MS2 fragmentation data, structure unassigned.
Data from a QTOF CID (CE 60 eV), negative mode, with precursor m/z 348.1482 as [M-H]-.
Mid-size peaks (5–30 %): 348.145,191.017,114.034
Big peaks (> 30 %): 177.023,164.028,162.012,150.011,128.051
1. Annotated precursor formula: C18H23ClN3O2-
2. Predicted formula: C18H24ClN3O2
3. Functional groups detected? amide, methoxy, secondary amine, benzene ring, indole, piperidine, aryl chloride
4. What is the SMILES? C1CC(CNC(=O)Cc2c[nH]c3cc(Cl)ccc23)(COC)CCN1
